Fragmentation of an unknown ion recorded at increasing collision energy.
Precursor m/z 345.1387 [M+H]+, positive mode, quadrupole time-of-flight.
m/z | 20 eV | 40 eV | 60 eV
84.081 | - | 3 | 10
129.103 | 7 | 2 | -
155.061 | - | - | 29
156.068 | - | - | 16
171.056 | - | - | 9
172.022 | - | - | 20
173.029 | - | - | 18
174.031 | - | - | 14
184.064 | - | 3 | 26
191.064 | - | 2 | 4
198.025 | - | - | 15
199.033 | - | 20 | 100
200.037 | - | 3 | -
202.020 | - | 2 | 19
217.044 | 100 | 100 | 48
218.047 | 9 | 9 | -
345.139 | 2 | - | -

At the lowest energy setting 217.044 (C11H9N2OS+) is the base peak; at the highest, 199.033 (C11H7N2S+) is.
Product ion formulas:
217.044 C11H9N2OS+, 202.020 C10H6N2OS+, 199.033 C11H7N2S+, 198.025 C11H6N2S+, 184.064 C11H8N2O+, 174.031 C8H4N3O2+, 173.029 C10H7NS+, 172.022 C10H6NS+
Formula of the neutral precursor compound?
C17H20N4O2S
In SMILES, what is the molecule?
Cc1cc(-c2ncccc2NC(=O)NC2C(=O)NCCC2C)cs1
State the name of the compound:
3-(4-methyl-2-oxopiperidin-3-yl)-1-[2-(5-methylthiophen-3-yl)pyridin-3-yl]urea
